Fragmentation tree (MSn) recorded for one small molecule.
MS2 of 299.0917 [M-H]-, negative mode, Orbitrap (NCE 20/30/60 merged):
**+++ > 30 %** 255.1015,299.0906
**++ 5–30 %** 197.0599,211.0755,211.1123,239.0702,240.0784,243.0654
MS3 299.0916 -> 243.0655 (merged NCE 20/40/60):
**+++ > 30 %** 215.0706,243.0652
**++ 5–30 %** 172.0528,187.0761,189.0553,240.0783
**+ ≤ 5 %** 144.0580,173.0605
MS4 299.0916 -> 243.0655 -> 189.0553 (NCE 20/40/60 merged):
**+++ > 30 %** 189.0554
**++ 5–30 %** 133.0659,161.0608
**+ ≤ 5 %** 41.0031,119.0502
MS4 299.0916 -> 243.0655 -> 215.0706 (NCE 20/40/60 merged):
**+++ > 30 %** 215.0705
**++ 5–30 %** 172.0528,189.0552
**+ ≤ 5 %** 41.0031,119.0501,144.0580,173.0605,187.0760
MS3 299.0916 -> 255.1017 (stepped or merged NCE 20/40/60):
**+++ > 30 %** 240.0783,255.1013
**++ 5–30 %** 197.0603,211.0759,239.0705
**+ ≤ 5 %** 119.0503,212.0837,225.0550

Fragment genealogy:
C17H15O5- -(C3H4O)-> C14H11O4- -(C3H2O)-> C11H9O3-
C17H15O5- -(C3H4O)-> C14H11O4- -(CO)-> C13H11O3-
C17H15O5- -(CO2)-> C16H15O3-
FORMULA	C17H16O5
CLASS	Phenylpropanoids and polyketides / Depsides and depsidones
SMILES	Cc1cc(O)c(C)c2c1Oc1c(C)c(O)cc(C)c1C(=O)O2
